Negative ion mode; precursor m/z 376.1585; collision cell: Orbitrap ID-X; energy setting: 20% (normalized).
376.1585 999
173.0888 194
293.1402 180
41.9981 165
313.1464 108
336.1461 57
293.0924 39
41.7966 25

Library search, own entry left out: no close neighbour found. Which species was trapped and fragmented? [M-H]-. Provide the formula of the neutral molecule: C18H21F2N5O2. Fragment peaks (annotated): 336.1461 C18H18N5O2-, 313.1464 C17H18FN4O-, 293.1402 C17H17N4O-, 173.0888 C8H11F2N2-, 41.9981 CNO-. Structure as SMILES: CC(C)Cn1ncc(C(=O)Nc2ccc3c(c2)CCN3C(N)=O)c1C(F)F.
